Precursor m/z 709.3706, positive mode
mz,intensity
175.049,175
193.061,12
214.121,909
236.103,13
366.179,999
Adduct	[2M+Na]+
Formula	C19H25N3O3
Smiles	c1cccc2c1C(N(CCO)C(=O)NCc1cc(CC)no1)CCC2
Instrument	Bruker timsTOF Pro 2
Collision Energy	60 eV
Ccs	260.0
